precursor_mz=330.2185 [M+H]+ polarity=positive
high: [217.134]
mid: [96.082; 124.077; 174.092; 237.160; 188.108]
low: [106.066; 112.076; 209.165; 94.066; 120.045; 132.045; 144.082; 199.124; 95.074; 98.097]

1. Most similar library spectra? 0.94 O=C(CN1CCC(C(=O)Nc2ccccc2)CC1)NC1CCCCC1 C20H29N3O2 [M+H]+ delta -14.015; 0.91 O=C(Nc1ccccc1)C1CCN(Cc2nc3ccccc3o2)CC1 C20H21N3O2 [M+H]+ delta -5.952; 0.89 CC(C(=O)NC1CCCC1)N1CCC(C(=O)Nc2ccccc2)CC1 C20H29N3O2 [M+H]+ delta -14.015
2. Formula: C19H27N3O2
3. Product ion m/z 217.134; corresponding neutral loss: C6H11NO
4. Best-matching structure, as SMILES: O=C(CN1CCC(C(=O)Nc2ccccc2)CC1)NC1CCCC1
5. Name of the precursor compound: 1-[(cyclopentylcarbamoyl)methyl]-N-phenylpiperidine-4-carboxamide
6. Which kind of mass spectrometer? Bruker timsTOF Pro 2
7. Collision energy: 40 eV
8. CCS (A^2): 192.0
